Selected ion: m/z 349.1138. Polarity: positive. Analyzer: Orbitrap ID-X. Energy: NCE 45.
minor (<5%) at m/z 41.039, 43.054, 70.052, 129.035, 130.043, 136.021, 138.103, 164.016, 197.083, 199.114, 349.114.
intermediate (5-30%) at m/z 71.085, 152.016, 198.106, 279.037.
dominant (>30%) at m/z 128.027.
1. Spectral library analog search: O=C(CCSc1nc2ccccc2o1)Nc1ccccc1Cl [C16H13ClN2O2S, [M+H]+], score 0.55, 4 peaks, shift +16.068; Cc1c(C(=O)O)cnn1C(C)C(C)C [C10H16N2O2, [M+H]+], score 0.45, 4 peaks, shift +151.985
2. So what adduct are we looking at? [M+H]+
3. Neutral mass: 348.1079
4. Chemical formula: C16H20N4OS2
5. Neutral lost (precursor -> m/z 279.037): C5H10
6. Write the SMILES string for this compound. CC(C)CCSc1nnc(Cn2c(=O)sc3ccccc32)n1C
